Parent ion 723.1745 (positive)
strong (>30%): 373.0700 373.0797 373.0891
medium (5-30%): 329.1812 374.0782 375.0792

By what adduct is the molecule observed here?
[2M+Na]+
Formula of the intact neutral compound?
C14H17F3N2O3S
Instrument:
Bruker timsTOF Pro 2
Energy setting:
60 eV
CCS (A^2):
264.0
